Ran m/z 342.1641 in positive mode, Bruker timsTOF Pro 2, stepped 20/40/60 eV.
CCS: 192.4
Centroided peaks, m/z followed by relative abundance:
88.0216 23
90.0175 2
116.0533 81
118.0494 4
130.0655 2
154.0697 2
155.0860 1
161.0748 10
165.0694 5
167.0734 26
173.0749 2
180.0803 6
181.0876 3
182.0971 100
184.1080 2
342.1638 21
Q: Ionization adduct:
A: [M+H]+
Q: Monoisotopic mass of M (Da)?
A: 341.1562
Q: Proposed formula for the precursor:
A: C19H24N3OS+
Q: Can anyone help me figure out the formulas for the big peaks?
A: 182.0971 C13H12N+; 167.0734 C12H9N+; 116.0533 C5H10NS+
Q: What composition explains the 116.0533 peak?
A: C5H10NS+
Q: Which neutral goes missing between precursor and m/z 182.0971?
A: C6H12N2OS
Q: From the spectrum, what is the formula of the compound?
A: C19H23N3OS
Q: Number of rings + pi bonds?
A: 10
Q: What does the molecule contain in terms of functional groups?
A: amide; tertiary amine; thioether; benzene ring; indole
Q: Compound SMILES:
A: C1CN(CC(=O)N2CC=C(c3c[nH]c4ccccc34)CC2)CCS1
